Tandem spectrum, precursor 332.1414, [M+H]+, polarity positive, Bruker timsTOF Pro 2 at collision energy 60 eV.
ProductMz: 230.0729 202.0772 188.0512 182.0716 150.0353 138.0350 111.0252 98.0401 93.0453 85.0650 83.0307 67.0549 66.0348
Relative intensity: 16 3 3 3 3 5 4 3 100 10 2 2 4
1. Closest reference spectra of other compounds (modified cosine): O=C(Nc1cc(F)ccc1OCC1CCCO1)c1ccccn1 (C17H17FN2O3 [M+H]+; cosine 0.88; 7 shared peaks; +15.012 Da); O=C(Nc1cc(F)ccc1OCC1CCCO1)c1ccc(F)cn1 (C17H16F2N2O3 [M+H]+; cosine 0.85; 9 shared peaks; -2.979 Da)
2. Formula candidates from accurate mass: C17H18FN3O3 (+2.7 ppm), C14H22ClF4NO (+4.6 ppm), C13H22F4NO2P (+5.1 ppm), C17H18F5N (-5.5 ppm), C17H21ClF3N (+8.0 ppm); 55 CHNOPSFCl formulas within 10 ppm
3. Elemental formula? C17H18FN3O3
4. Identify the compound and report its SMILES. Cc1cnc(C(=O)Nc2cc(F)ccc2OCC2CCCO2)cn1
